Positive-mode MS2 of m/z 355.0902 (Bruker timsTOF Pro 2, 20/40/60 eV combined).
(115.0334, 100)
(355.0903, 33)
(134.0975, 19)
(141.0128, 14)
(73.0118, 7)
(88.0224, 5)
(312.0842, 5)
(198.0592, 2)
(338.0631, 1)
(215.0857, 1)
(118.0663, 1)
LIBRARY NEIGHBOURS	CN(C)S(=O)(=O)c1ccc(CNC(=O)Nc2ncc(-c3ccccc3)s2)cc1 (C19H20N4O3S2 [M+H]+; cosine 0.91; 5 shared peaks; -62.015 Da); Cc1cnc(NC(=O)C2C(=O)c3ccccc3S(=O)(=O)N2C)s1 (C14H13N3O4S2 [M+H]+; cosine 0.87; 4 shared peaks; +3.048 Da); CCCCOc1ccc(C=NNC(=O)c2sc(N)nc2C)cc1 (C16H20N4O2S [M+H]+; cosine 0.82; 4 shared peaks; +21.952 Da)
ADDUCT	[M+H]+
NEUTRAL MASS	354.0820
CANDIDATE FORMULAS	C11H16F6N2O2S (-2.1 ppm), C14H18N4O3S2 (+2.5 ppm), C27H11F (-4.4 ppm), C12H23ClF3O2PS (+9.1 ppm); 127 CHNOPSFCl formulas within 10 ppm
FORMULA	C14H18N4O3S2
PRECURSOR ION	C14H19N4O3S2+
FRAGMENTS	141.0128 C5H5N2OS+; 115.0334 C4H7N2S+
SMILES	c1cc(S(=O)(=O)N(C)C)ccc1CNC(=O)Nc1ncc(C)s1
